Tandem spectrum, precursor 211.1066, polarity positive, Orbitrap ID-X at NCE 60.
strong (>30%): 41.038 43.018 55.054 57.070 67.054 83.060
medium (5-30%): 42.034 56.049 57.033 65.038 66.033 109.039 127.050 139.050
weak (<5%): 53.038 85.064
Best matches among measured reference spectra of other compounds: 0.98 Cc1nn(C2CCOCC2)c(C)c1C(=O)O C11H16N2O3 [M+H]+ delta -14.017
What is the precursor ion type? [M+H]+
What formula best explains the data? C10H14N2O3
Determine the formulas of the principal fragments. 109.039 C5H5N2O+; 83.060 C4H7N2+; 67.054 C5H7+; 65.038 C5H5+; 57.070 C4H9+; 55.054 C4H7+; 43.018 C2H3O+; 41.038 C3H5+
Structurally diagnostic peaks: 57.070 = butyl cation
What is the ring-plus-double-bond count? 5
Structure, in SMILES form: Cc1nn(C2CCOCC2)cc1C(=O)O
